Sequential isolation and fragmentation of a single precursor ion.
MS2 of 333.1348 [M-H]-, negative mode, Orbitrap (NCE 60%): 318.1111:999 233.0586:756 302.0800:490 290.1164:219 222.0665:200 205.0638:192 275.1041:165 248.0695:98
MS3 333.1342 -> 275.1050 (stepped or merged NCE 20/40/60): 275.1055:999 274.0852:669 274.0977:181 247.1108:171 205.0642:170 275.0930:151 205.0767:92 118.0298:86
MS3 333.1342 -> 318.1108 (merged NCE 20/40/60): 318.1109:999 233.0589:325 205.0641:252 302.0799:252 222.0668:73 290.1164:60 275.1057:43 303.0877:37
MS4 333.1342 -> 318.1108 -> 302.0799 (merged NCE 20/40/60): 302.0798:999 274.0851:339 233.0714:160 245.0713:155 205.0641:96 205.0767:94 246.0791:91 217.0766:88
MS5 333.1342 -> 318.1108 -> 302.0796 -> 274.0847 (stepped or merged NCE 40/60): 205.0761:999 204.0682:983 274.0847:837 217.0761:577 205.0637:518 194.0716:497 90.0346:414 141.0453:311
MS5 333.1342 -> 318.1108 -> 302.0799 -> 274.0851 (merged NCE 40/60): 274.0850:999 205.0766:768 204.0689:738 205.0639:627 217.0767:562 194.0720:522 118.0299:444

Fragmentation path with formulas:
C19H17N4O2- -(C2H4NO)-> C17H13N3O-
C19H17N4O2- -(CH3)-> C18H14N4O2- -(CH4)-> C17H10N4O2- -(CO)-> C16H10N4O-
C19H17N4O2- -(CH3)-> C18H14N4O2- -(CH4)-> C17H10N4O2- -(CO)-> C16H10N4O-
Assigned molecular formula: C19H18N4O2. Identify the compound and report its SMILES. COc1ccc(-c2nc3ccc(C4=NNC(=O)CC4C)cc3[nH]2)cc1. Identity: pimobendan.
